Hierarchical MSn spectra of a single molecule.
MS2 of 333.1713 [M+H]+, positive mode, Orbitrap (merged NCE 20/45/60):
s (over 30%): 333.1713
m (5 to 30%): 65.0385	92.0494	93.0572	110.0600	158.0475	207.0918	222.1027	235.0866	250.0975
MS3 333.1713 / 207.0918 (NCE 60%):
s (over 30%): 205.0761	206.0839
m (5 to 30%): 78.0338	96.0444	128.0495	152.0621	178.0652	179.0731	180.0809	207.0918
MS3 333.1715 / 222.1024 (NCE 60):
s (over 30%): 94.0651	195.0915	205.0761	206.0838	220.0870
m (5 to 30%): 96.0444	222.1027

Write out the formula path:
C20H21N4O+, minus C6H10N2O gives C14H11N2+
C20H21N4O+, minus C6H9NO gives C14H12N3+
formula	C20H20N4O
smiles	CCCCc1nnc(-c2cc3ccccc3n2Cc2ccccn2)o1
